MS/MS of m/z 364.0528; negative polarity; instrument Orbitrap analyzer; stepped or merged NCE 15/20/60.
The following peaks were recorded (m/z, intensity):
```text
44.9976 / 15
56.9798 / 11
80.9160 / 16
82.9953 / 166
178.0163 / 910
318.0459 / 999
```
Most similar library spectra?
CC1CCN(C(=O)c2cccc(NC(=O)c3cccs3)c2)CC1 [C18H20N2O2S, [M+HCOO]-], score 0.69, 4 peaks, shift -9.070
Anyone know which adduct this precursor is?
[M+HCOO]-
Formulas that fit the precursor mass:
C15H14ClN3OS (0.0 ppm), C11H15FN3O3PS (-3.1 ppm), C12H12ClF2N3O3 (+3.4 ppm), C18H7F2N3O (-3.5 ppm), C8H11ClFN9S (+4.8 ppm); 33 CHNOPSFCl formulas within 5 ppm
Formula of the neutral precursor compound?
C15H14ClN3OS
Which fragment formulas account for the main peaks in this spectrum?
318.0459 C15H13ClN3OS-
Top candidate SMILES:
OC(CCNc1ncnc2ccc(Cl)cc12)c1ccsc1
